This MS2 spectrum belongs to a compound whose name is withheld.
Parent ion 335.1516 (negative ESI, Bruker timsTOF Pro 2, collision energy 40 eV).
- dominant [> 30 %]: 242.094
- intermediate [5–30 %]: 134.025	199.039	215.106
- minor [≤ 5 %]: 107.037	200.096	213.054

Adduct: [M-H]-
Neutral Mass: 336.1586
Precursor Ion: C19H19N4O2-
Fragments: 242.094 C13H12N3O2-; 199.039 C10H5N3O2-; 134.025 C7H4NO2-
Formula: C19H20N4O2
Rdbe: 12
Groups: amide; benzene ring; pyridine; pyrazole
Smiles: CCCc1cc(C(=O)Nc2cccc(OCc3ccncc3)c2)[nH]n1
